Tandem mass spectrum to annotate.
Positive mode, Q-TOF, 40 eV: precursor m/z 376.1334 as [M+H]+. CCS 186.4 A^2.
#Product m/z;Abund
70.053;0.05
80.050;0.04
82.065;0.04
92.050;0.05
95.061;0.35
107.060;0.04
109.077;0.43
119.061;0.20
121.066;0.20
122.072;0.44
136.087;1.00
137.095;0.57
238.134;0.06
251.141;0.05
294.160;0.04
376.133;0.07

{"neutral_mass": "375.1253", "fragments": "136.087 C7H10N3+, 122.072 C6H8N3+, 109.077 C6H9N2+", "formula": "C18H21N3O4S", "smiles": "Cn1cc(NS(=O)(=O)c2cc(C(=O)O)cc3c2CCCC3)c(C2CC2)n1"}
